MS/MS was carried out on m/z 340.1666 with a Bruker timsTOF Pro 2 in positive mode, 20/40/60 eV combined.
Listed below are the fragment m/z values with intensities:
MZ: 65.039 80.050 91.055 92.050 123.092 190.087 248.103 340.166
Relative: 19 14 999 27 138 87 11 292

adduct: [M+H]+
formula: C19H21N3O3
smiles: CN(Cc1ccccn1)C(=O)C1COCC(=O)N1Cc1ccccc1
